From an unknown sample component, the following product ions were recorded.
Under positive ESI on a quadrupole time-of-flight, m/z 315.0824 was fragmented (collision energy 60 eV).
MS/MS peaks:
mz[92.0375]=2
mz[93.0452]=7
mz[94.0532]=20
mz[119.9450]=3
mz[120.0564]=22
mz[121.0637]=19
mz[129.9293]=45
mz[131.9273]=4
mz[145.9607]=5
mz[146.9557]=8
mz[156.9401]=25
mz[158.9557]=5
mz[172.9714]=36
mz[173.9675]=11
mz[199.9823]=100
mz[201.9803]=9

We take [M+H]+, so the intact neutral weighs 315.0824 - 1.0073 = 314.0751 Da.
The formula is C12H19BrN4O (+2.9 ppm, RDBE 5).
Annotated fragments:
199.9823 C6H7BrN3+, loss of C6H13NO
173.9675 C4H5BrN3+, loss of C8H15NO
156.9401 C4H2BrN2+, loss of C8H18N2O
120.0564 C6H6N3+, loss of C6H14BrNO
93.0452 C5H5N2+, loss of C7H15BrN2O
Give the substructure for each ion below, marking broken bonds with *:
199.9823 *CCNc1ncncc1Br
173.9675 *Nc1ncncc1Br
156.9401 *c1ncncc1Br
120.0564 *CCNc1ncncc1*
Answer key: 5-bromo-N-{2-[cyclopropyl(2-methoxyethyl)amino]ethyl}pyrimidin-4-amine (C12H19BrN4O); SMILES COCCN(CCNc1ncncc1Br)C1CC1
